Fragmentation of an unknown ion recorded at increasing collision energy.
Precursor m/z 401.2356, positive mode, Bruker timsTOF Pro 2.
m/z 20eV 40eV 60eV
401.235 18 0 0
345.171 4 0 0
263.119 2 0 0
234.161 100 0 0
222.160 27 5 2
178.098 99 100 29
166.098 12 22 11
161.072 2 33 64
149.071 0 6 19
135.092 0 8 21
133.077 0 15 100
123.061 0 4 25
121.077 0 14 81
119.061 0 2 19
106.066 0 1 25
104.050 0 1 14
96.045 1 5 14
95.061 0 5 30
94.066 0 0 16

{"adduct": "[M+H]+", "fragments": "234.161 C13H20N3O+; 222.160 C12H20N3O+; 178.098 C9H12N3O+; 166.098 C8H12N3O+; 149.071 C8H9N2O+; 135.092 C8H11N2+; 123.061 C8H8F+; 119.061 C7H7N2+", "formula": "C22H29FN4O2", "smiles": "CC(C(=O)NCC1CC(=O)N(C(C)(C)C)C1c1cnn(C)c1)c1ccccc1F"}
